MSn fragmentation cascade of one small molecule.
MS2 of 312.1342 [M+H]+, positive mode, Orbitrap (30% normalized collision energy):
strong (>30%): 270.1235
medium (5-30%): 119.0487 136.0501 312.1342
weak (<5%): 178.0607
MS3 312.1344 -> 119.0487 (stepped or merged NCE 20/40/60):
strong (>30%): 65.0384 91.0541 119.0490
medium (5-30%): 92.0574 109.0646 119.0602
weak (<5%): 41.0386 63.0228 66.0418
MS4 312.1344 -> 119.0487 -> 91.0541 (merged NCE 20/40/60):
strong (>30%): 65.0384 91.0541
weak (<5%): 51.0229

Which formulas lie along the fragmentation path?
C17H18N3O3+ -(C9H11N3O2)-> C8H7O+ -(CO)-> C7H7+
FORMULA: C17H17N3O3
SMILES: COc1ccc(C2CC(=O)c3cnc(NC(C)=O)nc3C2)cc1
NAME: N-[7-(4-methoxyphenyl)-5-oxo-7,8-dihydro-6H-quinazolin-2-yl]acetamide
